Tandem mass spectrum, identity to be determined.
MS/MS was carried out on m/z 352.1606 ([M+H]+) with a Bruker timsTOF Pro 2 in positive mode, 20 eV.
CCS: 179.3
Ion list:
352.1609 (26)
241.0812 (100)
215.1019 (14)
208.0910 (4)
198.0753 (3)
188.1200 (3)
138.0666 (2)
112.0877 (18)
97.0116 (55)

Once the [M+H]+ adduct is accounted for, M = 352.1606 - 1.0073 = 351.1533 Da.
formula_candidates=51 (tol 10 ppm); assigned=C16H22FN5OS; error=+1.2 ppm; rdbe=8
Main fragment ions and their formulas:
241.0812 C11H14FN2OS+, loss of C5H9N3
215.1019 C10H16FN2S+, loss of C6H7N3O
198.0753 C10H13FNS+, loss of C6H10N4O
112.0877 C5H10N3+, loss of C11H13FN2OS
Pieces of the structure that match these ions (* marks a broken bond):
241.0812 *C(=O)NCC1CC(F)CN1Cc1cccs1
215.1019 *NCC1CC(F)CN1Cc1cccs1
198.0753 *CC1CC(F)CN1Cc1cccs1
112.0877 *NCCn1cccn1
Identified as O=C(NCCn1cccn1)NCC1CC(F)CN1Cc1cccs1 (molecular formula C16H22FN5OS).
Stereo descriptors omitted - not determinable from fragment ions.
